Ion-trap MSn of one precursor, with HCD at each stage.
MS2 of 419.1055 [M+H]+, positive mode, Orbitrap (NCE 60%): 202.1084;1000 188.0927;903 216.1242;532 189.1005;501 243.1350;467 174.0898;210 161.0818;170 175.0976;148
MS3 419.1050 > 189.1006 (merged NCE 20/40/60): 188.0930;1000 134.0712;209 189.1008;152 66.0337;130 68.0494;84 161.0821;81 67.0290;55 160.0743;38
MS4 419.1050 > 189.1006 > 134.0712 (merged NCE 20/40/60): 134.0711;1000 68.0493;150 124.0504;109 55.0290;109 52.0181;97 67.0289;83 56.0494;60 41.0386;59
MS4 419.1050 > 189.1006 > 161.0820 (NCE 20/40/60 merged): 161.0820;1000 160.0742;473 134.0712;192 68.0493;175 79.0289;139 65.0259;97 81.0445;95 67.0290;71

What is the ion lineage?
C18H20ClN6O2S+ -(C9H9ClNO2S)-> C9H11N5+ -(CH2N)-> C8H9N4+
{"formula": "C18H19ClN6O2S", "smiles": "O=S(=O)(c1cccc(Cl)c1)N1CCN(c2cnn3c(C4CC4)nnc3c2)CC1", "name": "1-(3-CHLOROBENZENESULFONYL)-4-{3-CYCLOPROPYL-[1,2,4]TRIAZOLO[4,3-B]PYRIDAZIN-7-YL}PIPERAZINE"}
